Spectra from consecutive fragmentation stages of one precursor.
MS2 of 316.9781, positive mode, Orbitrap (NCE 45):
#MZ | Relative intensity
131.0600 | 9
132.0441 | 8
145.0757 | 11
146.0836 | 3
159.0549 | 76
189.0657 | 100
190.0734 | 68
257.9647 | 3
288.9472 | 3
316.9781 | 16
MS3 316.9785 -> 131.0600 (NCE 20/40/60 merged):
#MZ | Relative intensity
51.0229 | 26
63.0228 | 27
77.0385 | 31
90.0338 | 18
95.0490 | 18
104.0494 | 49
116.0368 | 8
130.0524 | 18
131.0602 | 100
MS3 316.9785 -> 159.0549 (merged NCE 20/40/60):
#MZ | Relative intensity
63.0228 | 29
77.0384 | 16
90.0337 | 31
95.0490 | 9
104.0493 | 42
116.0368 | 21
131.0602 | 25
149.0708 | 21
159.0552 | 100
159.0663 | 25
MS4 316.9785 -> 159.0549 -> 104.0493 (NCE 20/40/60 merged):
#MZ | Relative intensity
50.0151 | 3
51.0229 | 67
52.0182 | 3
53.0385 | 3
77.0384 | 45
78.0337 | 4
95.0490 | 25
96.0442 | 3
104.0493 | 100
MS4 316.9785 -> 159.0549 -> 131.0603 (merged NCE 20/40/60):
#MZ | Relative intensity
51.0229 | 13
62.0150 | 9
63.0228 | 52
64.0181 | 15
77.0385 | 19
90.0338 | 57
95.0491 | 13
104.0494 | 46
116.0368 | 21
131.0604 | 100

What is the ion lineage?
C10H10IN2O2+ -(C2H3IO2)-> C8H7N2+
C10H10IN2O2+ -(CH3IO)-> C9H7N2O+ -(C2HNO)-> C7H6N+
C10H10IN2O2+ -(CH3IO)-> C9H7N2O+ -(CO)-> C8H7N2+
Adduct: [M+H]+
Formula: C10H9IN2O2
Smiles: COC(=O)c1ccc2c(I)n(C)nc2c1
